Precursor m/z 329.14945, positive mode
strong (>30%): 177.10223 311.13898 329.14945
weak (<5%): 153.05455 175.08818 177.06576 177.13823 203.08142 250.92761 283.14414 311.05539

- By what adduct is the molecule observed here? [M+H]+
- Candidate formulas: C18H20N2O4 (-0.4 ppm), C19H21FN2S (+3.7 ppm), C9H19F3N8S (+5.0 ppm); 26 CHNOPSFCl formulas within 5 ppm
- Neutral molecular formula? C18H20N2O4
- Assigned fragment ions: 311.13898 C18H19N2O3+; 177.10223 C10H13N2O+; 153.05455 C8H9O3+
- Any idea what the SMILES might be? C(=O)(Nc1ccc(N2CCCC2=O)cc1)C1CC=CCC1C(=O)O
- Instrument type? Orbitrap ID-X
- Which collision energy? NCE 15
